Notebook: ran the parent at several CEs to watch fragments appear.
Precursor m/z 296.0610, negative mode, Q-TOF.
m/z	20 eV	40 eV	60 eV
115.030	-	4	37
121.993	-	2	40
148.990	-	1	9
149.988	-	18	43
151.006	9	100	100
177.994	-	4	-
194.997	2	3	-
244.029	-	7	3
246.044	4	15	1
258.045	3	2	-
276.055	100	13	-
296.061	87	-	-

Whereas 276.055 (C13H11ClN3O2-) is the most intense fragment under gentle conditions, 151.006 (C7H4ClN2-) prevails under harsh ones.
ADDUCT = [M-H]-
FORMULA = C13H13ClFN3O2
NAME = [(2S,4S)-1-(5-chloro-1H-indazole-3-carbonyl)-4-fluoropyrrolidin-2-yl]methanol
SMILES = O=C(c1n[nH]c2ccc(Cl)cc12)N1CC(F)CC1CO
